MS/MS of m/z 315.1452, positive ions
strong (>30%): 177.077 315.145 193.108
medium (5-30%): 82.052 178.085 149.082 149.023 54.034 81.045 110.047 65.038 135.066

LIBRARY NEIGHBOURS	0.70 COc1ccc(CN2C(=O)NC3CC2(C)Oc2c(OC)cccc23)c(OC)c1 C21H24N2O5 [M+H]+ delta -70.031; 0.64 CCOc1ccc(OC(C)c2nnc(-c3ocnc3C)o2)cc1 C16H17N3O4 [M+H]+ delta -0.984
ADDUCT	[M+H]+
NEUTRAL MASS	314.1379
FORMULA	C16H18N4O3
GROUPS	amide, benzene ring, morpholine, pyrimidine
SMILES	C1COCCN1c1ncc(NC(=O)COc2ccccc2)cn1
NAME	N-[2-(MORPHOLIN-4-YL)PYRIMIDIN-5-YL]-2-PHENOXYACETAMIDE
INSTRUMENT	Orbitrap ID-X, MSn scans merged into one pseudo-MS2
COLLISION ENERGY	merged NCE 20/40/45/60
